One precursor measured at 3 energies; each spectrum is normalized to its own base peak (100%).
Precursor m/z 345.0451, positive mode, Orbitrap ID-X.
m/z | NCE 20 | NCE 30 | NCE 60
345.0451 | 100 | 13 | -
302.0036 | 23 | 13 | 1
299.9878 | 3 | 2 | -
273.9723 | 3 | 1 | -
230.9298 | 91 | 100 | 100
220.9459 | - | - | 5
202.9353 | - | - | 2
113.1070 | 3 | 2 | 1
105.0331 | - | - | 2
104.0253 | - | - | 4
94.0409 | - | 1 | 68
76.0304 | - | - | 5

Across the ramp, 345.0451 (C13H18IN2O+) is the base peak at the low end and 230.9298 (C7H4IO+) at the high end.
Q: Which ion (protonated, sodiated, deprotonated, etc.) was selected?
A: [M+H]+
Q: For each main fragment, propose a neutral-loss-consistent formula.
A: 302.0036 C11H13INO+, 230.9298 C7H4IO+
Q: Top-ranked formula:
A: C13H17IN2O
Q: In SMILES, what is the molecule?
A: CCN1CCN(C(=O)c2ccccc2I)CC1
Q: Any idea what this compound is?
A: (4-Ethylpiperazin-1-yl)(2-iodophenyl)methanone
